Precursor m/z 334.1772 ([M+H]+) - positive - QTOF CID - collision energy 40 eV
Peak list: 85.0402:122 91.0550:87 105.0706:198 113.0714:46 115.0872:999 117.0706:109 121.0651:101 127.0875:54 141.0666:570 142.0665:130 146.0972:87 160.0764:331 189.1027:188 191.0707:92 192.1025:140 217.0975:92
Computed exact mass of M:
333.1689
What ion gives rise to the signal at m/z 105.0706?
C8H9+
Formula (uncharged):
C17H23N3O4
Q: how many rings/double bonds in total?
8
Please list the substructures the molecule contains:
ester, lactam, methoxy, urea, benzene ring
Output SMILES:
c1(C(C)(CNC(=O)N2CC(=O)N(CC)C2)C(=O)OC)ccccc1
